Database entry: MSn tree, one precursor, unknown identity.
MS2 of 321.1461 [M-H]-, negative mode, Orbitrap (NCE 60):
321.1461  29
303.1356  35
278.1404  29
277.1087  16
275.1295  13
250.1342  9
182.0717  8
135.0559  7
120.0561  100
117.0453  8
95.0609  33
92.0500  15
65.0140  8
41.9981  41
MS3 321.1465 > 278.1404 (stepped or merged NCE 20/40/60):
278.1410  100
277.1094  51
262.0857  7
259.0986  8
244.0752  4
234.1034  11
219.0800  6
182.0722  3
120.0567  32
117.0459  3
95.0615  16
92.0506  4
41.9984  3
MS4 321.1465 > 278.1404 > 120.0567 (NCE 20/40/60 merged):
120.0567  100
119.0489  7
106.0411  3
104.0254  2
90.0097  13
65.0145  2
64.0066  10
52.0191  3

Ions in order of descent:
C17H17N6O- -(CHNO)-> C16H16N5-
Determine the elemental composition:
C17H18N6O
SMILES:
Cc1cc(Nc2ccc(C(N)=O)cc2)nc(-n2nc(C)cc2C)n1
